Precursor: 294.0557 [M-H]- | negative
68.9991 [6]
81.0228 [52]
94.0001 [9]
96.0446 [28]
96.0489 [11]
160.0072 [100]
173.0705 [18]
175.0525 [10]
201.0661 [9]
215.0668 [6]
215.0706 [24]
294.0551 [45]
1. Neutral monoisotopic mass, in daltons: 295.0627
2. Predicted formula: C12H13N3O4S
3. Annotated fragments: 201.0661 C11H9N2O2-; 160.0072 C5H6NO3S-; 96.0446 C5H6NO-; 81.0228 C4H3NO-
4. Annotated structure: CNS(=O)(=O)c1ccc(C(=O)NCc2ccccn2)o1
5. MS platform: Bruker timsTOF Pro 2
6. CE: stepped 20/40/60 eV
7. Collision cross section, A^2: 172.4
